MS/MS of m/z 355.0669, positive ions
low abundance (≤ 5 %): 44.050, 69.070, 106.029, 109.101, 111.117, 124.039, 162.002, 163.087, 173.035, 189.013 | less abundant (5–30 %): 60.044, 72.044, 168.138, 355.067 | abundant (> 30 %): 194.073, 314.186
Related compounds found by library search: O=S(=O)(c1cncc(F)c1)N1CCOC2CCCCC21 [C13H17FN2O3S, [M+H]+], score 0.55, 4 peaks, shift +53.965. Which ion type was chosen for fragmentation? [M+H]+. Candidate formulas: C8H20ClFN4O4S2 (-0.6 ppm), C16H16ClFN2O2S (-2.5 ppm), C9H16ClFN8S2 (-4.4 ppm); 71 CHNOPSFCl formulas within 5 ppm. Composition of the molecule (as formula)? C16H16ClFN2O2S. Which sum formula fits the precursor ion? C16H17ClFN2O2S+. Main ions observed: 194.073 C11H13ClN+, 69.070 C5H9+, 44.050 C2H6N+. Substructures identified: sulfonamide; benzene ring; pyridine; pyrrolidine; aryl fluoride; aryl chloride. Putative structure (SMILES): C(c1ccccc1Cl)C1CCCN1S(=O)(=O)c1cncc(F)c1. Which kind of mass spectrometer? Orbitrap ID-X. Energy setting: NCE 20%.
